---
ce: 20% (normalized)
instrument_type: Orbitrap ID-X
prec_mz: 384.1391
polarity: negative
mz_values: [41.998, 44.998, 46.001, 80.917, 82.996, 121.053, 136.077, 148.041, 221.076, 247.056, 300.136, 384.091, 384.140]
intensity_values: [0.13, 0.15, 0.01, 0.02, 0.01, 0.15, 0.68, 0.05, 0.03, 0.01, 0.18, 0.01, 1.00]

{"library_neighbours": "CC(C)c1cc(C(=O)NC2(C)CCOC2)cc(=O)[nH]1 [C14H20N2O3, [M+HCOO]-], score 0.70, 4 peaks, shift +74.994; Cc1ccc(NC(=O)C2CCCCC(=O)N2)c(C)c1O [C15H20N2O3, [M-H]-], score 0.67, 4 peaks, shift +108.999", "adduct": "[M-H]-", "candidate_formulas": "C20H23N3O3S (+0.9 ppm), C17H24FN3O4S (-2.0 ppm), C18H25FNO5P (+2.4 ppm), C15H23F4N3O2S (+4.3 ppm); 52 CHNOPSFCl formulas within 5 ppm", "formula": "C20H23N3O3S", "groups": "amide, methoxy, urea, benzene ring, piperidine, pyrrolidine, thiophene", "smiles": "COc1ccc(C)cc1NC(=O)N1CC2CC(NC(=O)c3cccs3)C1C2"}
